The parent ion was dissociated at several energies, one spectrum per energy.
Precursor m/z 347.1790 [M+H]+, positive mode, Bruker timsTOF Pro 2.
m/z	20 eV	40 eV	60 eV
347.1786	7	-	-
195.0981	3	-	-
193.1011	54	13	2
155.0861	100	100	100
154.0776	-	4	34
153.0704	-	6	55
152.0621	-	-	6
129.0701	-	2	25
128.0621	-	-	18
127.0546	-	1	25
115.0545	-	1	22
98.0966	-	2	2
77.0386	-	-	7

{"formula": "C19H26N2O2S", "smiles": "c1cccc2ccc(C(C)N3CCCC(CNS(C)(=O)=O)C3)cc12"}
